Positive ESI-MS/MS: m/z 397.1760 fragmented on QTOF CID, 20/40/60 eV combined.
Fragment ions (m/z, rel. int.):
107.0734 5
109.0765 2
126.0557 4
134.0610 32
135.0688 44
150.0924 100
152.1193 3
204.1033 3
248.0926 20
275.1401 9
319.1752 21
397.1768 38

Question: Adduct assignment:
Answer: [M+H]+
Question: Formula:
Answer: C22H24N2O5
Question: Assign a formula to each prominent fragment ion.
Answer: 150.0924 C9H12NO+, 135.0688 C8H9NO+, 134.0610 C8H8NO+
Question: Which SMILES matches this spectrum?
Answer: COc1ccc(C)cc1N1CC(C(=O)N2CCOc3cc(O)ccc3C2)CC1=O
